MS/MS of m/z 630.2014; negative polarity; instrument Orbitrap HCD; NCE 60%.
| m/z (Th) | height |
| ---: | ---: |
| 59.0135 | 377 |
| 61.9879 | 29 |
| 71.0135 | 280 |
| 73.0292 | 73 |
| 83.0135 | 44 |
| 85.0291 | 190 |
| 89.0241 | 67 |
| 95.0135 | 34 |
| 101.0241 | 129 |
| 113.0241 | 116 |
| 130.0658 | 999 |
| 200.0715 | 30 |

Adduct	[M-H]-
Formula	C27H37NO16
Smiles	C1(O)C(OC2COC(n3cc(CC(=O)O)c4ccccc43)C(OC3OC(CO)C(O)C(O)C3O)C2O)OC(CO)C(O)C1O
